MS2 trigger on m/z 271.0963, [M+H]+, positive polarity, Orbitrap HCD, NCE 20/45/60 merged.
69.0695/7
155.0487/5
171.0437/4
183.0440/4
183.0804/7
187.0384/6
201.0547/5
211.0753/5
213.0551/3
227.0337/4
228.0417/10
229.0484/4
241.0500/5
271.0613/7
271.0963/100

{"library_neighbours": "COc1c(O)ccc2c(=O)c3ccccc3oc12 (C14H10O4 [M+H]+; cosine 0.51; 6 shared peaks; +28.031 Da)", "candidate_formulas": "C16H14O4 (-0.7 ppm), C9H14N6O2S (-3.2 ppm), C9H20ClN2O3P (-3.6 ppm), C17H15FS (+4.3 ppm), C10H23O2PS2 (+4.9 ppm); 17 CHNOPSFCl formulas within 5 ppm", "formula": "C16H14O4", "fragments": "241.0500 C14H9O4+, 211.0753 C14H11O2+, 201.0547 C12H9O3+, 187.0384 C11H7O3+, 183.0440 C12H7O2+, 171.0437 C11H7O2+, 155.0487 C11H7O+, 69.0695 C5H9+", "name": "Alloimperatorin", "smiles": "CC(C)=CCc1c2ccoc2c(O)c2oc(=O)ccc12"}
